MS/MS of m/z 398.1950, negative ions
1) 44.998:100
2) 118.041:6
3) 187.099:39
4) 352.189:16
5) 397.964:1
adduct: [M+HCOO]-
formula: C18H23N7O
precursor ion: C19H24N7O3-
neutral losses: CH2O2 (formic acid from the adduct) to 352.189
smiles: Cc1c(C(C)NC(=O)N2CCN(c3ccc(C#N)cn3)CC2)cnn1C
instrument: Orbitrap ID-X
collision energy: stepped or merged NCE 15/20/60
